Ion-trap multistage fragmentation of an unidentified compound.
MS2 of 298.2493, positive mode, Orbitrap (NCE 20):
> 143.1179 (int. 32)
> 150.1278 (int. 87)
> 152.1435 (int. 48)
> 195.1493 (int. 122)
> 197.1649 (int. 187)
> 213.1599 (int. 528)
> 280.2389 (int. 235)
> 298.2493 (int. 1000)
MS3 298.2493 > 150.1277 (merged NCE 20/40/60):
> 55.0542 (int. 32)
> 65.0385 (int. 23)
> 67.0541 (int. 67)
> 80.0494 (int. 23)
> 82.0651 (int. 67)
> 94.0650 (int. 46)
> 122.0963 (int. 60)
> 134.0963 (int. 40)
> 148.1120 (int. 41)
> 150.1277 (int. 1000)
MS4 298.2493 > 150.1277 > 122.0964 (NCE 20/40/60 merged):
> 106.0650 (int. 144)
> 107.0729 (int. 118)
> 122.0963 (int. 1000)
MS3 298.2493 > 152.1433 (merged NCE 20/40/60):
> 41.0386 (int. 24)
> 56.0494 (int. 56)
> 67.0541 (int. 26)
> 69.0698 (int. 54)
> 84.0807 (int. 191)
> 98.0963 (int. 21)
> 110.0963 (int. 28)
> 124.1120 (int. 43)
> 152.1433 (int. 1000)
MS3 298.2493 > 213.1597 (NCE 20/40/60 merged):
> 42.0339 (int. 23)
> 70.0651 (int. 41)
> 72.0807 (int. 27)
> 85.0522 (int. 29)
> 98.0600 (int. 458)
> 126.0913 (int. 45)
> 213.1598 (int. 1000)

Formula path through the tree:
C16H32N3O2+ -(C6H16N2O2)-> C10H16N+ -(C2H4)-> C8H12N+
C16H32N3O2+ -(C6H14N2O2)-> C10H18N+
C16H32N3O2+ -(C5H11N)-> C11H21N2O2+
adduct	[M+H]+
formula	C16H31N3O2
smiles	CC(C)NC(=O)CN1CCC(O)(CN2CCCCC2)CC1
